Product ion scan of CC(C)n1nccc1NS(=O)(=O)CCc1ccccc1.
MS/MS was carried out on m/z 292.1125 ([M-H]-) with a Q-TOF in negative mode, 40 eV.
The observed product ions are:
over 30% at m/z 82.0414.
5 to 30% at m/z 108.0567 / 123.0795 / 124.0875.
